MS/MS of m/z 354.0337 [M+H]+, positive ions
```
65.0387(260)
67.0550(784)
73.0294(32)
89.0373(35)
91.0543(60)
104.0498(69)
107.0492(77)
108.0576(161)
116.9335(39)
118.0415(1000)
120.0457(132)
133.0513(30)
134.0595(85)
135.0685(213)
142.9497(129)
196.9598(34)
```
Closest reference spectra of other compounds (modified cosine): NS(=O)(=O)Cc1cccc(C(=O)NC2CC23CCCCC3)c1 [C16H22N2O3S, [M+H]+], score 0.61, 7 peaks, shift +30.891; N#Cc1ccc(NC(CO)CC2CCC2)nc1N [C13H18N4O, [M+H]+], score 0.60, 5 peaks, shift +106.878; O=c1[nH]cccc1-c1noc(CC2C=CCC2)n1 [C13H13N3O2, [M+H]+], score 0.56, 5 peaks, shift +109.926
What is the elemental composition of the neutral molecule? C15H16BrNO4
Elemental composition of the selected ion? C15H17BrNO4+
Fragment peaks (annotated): 142.9497 C5H4Br+, 135.0685 C8H9NO+, 134.0595 C8H8NO+, 120.0457 C7H6NO+, 118.0415 C8H6O+, 108.0576 C7H8O+, 67.0550 C5H7+, 65.0387 C5H5+
Unsaturation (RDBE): 8
Which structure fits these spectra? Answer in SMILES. O=C(NCC(Oc1ccc(Br)cc1)C(=O)O)C1CC=CC1
Instrument: Bruker timsTOF Pro 2
Energy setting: 60 eV
Collision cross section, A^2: 258.5
